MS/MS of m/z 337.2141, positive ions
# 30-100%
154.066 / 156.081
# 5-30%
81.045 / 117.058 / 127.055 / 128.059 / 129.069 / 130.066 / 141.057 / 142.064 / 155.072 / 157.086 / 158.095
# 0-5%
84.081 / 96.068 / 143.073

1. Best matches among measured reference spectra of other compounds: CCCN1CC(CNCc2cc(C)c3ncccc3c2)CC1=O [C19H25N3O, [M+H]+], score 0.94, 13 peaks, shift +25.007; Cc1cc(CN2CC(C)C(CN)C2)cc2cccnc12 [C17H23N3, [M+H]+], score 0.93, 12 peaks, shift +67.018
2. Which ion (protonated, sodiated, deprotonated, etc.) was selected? [M+H]+
3. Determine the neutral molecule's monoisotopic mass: 336.2062
4. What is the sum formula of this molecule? C19H24N6
5. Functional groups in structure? tertiary amine, benzene ring, pyridine, pyrrolidine
6. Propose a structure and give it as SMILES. c1ccnc2c(C)cc(CN3CC(N(C)C)C(n4ccnn4)C3)cc12
7. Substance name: (3R,4S)-N,N-dimethyl-1-[(8-methylquinolin-6-yl)methyl]-4-(1H-1,2,3-triazol-1-yl)pyrrolidin-3-amine
8. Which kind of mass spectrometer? Bruker timsTOF Pro 2
9. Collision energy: 60 eV
10. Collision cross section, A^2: 183.7
